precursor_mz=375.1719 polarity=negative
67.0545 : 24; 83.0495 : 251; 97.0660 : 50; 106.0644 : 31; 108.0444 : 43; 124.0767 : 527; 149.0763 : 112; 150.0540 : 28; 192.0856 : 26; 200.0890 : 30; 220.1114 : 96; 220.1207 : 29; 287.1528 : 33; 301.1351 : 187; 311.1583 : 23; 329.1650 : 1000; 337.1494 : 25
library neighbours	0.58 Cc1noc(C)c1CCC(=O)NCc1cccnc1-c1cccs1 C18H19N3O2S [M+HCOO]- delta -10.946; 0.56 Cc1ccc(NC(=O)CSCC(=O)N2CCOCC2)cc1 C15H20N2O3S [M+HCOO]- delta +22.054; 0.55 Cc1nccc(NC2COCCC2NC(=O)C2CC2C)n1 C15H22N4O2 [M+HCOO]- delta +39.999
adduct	[M+HCOO]-
formula	C19H23FN2O2
precursor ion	C20H24FN2O4-
fragments	329.1650 C19H22FN2O2-, 149.0763 C10H10F-, 124.0767 C7H10NO-, 108.0444 C6H6NO-, 97.0660 C6H9O-
rdbe	9
groups	amide; benzene ring; aryl fluoride
smiles	Cc1noc(C)c1CCC(=O)NCC1(c2ccc(F)cc2)CCC1
instrument	Bruker timsTOF Pro 2
collision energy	40 eV
ccs	189.3
